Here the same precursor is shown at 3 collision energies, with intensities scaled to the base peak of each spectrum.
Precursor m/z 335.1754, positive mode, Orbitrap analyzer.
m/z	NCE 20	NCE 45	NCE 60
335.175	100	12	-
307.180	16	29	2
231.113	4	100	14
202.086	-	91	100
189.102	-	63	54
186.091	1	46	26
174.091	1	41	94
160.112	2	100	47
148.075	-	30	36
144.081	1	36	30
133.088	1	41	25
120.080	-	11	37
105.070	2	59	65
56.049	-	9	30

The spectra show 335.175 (C21H23N2O2+) as the strongest signal at low energy, with 202.086 (C12H12NO2+) taking its place at high energy.
{"adduct": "[M+H]+", "fragments": "307.180 C20H23N2O+, 231.113 C13H15N2O2+, 202.086 C12H12NO2+, 189.102 C11H13N2O+, 186.091 C12H12NO+, 174.091 C11H12NO+, 160.112 C11H14N+, 148.075 C9H10NO+", "formula": "C21H22N2O2", "smiles": "Cc1ccc(N2C(=O)CC(N3CCc4ccccc4C3)C2=O)cc1C"}
